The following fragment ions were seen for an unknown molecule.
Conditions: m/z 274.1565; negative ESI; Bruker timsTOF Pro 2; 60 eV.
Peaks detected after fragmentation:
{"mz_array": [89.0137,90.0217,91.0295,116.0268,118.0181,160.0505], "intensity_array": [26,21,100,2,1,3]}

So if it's [M-H]-, the molecule itself is 274.1565 + 1.0073 = 275.1638 Da.
My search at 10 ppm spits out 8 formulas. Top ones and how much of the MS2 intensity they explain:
C8H21N9S -1.0 ppm, 80%
C15H21N3O2 +1.5 ppm, 100%
C13H26NO3P -4.6 ppm, 84%
C8H18FN9O +7.1 ppm, 83%
Evidence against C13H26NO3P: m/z 90.0217 is matched only by C5H2N2- from C15H21N3O2.
Consensus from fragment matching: C15H21N3O2 (+1.5 ppm error, RDBE 7).
Identify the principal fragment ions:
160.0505 C8H6N3O-, loss of C7H14O
91.0295 C5H3N2-, loss of C10H17NO2
90.0217 C5H2N2-, loss of C10H18NO2
89.0137 C5HN2-, loss of C10H19NO2
Substructures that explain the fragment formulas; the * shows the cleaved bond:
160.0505 *C(*)CNC(=O)c1ccc(C#N)[nH]1
91.0295 *c1ccc(C#N)[nH]1
90.0217 *c1ccc(C#N)[nH]1
89.0137 *c1ccc(C#N)[nH]1
Confirmed: CC(C)(C)C1OCCC1CNC(=O)c1ccc(C#N)[nH]1 (C15H21N3O2).
